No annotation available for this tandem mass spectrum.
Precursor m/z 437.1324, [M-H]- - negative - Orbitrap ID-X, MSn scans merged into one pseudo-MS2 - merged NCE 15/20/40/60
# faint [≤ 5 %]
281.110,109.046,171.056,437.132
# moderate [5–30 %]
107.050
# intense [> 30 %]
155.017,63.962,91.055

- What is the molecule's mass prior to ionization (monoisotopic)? 438.1413
- Which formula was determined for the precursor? C24H22FN2O3S-
- Which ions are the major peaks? 155.017 C7H7O2S-, 91.055 C7H7-, 63.962 O2S-
- Give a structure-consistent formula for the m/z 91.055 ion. C7H7-
- Which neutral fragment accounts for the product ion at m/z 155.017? C17H15FN2O
- Formula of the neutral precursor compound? C24H23FN2O3S
- Which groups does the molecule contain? amide, aniline nitrogen, sulfonamide, benzene ring, aryl fluoride
- Tentative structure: Cc1ccc(S(=O)(=O)N2CCCc3cc(NC(=O)Cc4ccc(F)cc4)ccc32)cc1
